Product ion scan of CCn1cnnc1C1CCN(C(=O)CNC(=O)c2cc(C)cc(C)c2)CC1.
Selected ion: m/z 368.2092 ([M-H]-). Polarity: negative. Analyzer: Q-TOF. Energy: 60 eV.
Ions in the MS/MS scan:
(108.0575 | 35) C5H6N3-
(130.0656 | 65) C9H8N-
(134.0738 | 51)
(144.0829 | 131) C10H10N-
(149.0810 | 44) C7H9N4-
(150.0892 | 38) C7H10N4-
(151.0987 | 999) C7H11N4-
(160.0768 | 22) C10H10NO-
CCS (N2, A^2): 189.9
